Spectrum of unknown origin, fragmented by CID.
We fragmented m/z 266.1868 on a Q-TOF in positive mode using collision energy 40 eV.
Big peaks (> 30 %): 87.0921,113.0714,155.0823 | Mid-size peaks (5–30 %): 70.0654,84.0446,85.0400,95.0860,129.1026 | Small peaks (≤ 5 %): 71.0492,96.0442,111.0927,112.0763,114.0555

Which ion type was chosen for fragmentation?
[M+H]+
Write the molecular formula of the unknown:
C14H23N3O2
Please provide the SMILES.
CC(=O)NC1CCN(C(=O)NCC2=CCCCC2)C1
